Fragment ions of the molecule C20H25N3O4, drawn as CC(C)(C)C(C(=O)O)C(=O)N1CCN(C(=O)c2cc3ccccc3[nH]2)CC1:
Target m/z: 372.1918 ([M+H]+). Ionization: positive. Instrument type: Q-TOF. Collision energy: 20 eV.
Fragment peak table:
113.0714 24 C5H9N2O+
144.0447 100 C9H6NO+
155.0820 47 C7H11N2O2+
211.1444 63 C11H19N2O2+
230.1290 91 C13H16N3O+
298.1189 31 C16H16N3O3+
354.1815 69 C20H24N3O3+
372.1921 19 C20H26N3O4+
CCS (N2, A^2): 193.4
